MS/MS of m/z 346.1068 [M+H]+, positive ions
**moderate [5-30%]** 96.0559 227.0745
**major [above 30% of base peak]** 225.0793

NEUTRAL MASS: 345.0993
FORMULA: C16H16ClN5O2
SMILES: O=C(Nc1ccncn1)NC1CCCN(c2ccccc2Cl)C1=O
INSTRUMENT: Bruker timsTOF Pro 2
COLLISION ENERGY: 20 eV
CCS: 249.4
